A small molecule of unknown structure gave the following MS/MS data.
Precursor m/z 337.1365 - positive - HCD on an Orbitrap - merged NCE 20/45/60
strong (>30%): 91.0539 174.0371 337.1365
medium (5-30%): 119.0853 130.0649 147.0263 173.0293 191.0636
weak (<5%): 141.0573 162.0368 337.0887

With [M+H]+ as the ion type, we get M = 337.1365 - 1.0073 = 336.1292.
Of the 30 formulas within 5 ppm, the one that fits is C20H20N2OS (-1.2 ppm, RDBE 12).
Annotated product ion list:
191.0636 C10H11N2S+, loss of C10H10O
174.0371 C10H8NS+, loss of C10H13NO
173.0293 C10H7NS+, loss of C10H14NO
141.0573 C10H7N+, loss of C10H14NOS
130.0649 C9H8N+, loss of C11H13NOS
119.0853 C9H11+, loss of C11H10N2OS
91.0539 C7H7+, loss of C13H14N2OS; benzyl/tropylium
All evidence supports C20H20N2OS with the connectivity CCC(C(=O)NCc1cccnc1-c1ccsc1)c1ccccc1.
